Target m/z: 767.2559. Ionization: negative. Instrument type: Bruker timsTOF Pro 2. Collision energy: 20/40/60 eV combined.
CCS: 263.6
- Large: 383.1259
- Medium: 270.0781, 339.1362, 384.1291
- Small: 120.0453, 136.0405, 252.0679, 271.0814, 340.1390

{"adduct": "[2M-H]-", "formula": "C20H20N2O6", "smiles": "c1(C(=O)N2CCOCC2C(=O)O)cccc(COc2ccccc2C(N)=O)c1"}
